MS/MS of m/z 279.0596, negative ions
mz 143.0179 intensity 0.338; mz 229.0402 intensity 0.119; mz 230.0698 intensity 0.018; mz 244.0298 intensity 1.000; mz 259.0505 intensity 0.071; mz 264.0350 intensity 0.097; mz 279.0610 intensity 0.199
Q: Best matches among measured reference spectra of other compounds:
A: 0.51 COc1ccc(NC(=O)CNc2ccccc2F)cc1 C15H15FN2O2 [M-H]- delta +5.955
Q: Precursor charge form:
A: [M-H]-
Q: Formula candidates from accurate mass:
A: C10H17ClF4S (-2.4 ppm), C12H15ClF2O3 (-3.2 ppm), C13H10F2N2O3 (+3.3 ppm), C17H13O2P (+5.6 ppm), C7H11F2N6O2P (+7.0 ppm); 43 CHNOPSFCl formulas within 10 ppm
Q: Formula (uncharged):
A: C13H10F2N2O3
Q: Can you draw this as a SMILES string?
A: COc1cc(F)c(NC(=O)c2ncccc2O)cc1F
Q: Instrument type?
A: Bruker timsTOF Pro 2
Q: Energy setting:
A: stepped 20/40/60 eV
Q: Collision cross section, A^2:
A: 157.8
